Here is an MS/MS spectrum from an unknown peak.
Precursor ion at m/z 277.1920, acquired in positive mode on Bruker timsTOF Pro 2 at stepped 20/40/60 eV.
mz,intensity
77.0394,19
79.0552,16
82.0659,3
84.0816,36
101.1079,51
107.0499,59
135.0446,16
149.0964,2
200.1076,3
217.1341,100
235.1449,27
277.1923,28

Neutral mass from [M+H]+: 277.1920 - 1.0073 = 276.1847 Da.
Note: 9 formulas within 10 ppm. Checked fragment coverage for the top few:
C9H24N8S +0.9 ppm, 45%
C16H24N2O2 +3.4 ppm, 99%
C11H25ClN6 +6.5 ppm, 89%
C9H21FN8O +9.0 ppm, 72%
C11H22F2N6 -9.7 ppm, 32%
Best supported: C16H24N2O2, mass error +3.4 ppm, RDBE 6.
The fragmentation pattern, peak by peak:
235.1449 C13H19N2O2+, loss of propene (C3H6)
217.1341 C13H17N2O+, loss of C3H8O
200.1076 C13H14NO+, loss of C3H11NO
135.0446 C8H7O2+, loss of C8H18N2
107.0499 C7H7O+, loss of C9H18N2O
101.1079 C5H13N2+, loss of C11H12O2
84.0816 C5H10N+, loss of C11H15NO2
79.0552 C6H7+, loss of C10H18N2O2
77.0394 C6H5+, loss of C10H20N2O2; phenyl
Structural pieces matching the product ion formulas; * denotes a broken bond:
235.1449 *Oc1ccccc1CC(=O)N1CCC(CN)C1
217.1341 *c1ccccc1CC(=O)N1CCC(CN)C1
200.1076 *CC1CCN(C(=O)Cc2ccccc2*)C1
135.0446 *Oc1ccccc1CC(*)=O
The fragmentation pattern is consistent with CC(C)Oc1ccccc1CC(=O)N1CCC(CN)C1, formula C16H24N2O2.
